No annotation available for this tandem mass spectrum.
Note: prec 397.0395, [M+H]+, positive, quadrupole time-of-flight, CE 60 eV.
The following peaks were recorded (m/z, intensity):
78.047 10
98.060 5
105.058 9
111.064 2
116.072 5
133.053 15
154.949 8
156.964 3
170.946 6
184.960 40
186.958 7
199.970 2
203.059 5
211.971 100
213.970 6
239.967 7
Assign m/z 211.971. C8H7BrNO+
What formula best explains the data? C16H17BrN2O5
What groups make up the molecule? carboxylic acid; amide; lactam; benzene ring; pyrrolidine; aryl bromide
Structure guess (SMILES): O=C(O)C1CCN(C(=O)CCN2C(=O)COc3cc(Br)ccc32)C1
